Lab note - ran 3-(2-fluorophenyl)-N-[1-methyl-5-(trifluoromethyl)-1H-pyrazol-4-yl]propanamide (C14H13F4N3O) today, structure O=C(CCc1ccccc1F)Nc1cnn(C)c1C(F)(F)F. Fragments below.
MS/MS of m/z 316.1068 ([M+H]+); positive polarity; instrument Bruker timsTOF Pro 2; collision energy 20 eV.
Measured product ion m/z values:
(109.046, 25);(123.061, 64) <C8H8F+>;(146.053, 159) <C5H6F2N3+>;(166.059, 48) <C5H7F3N3+>;(276.095, 28) <C14H12F2N3O+>;(296.101, 999) <C14H13F3N3O+>;(316.108, 431) <C14H14F4N3O+>
